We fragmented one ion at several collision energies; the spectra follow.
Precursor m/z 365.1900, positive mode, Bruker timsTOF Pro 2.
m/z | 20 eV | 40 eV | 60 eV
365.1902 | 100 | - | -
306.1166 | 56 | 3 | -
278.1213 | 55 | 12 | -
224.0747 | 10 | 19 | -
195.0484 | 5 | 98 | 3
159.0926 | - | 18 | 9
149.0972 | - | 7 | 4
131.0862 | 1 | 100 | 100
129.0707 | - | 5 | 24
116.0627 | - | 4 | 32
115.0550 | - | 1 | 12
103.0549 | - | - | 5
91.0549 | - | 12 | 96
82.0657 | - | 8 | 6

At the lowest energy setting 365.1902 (C19H29N2O3S+) is the base peak; at the highest, 131.0862 (C10H11+) is.
Question: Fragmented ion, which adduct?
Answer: [M+H]+
Question: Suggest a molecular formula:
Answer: C19H28N2O3S
Question: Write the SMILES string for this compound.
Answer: CCCNC(=O)C1CCN(S(=O)(=O)c2ccc3c(c2)CCCC3)CC1
